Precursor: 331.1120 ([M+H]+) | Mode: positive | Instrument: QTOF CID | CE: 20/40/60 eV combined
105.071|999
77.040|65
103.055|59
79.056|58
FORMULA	C17H18N2O3S
FRAGMENTS	105.071 C8H9+; 103.055 C8H7+; 79.056 C6H7+; 77.040 C6H5+
DIAGNOSTIC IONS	77.040 = phenyl
SMILES	Cc1ccccc1CN(C)S(=O)(=O)Cc1noc2ccccc12
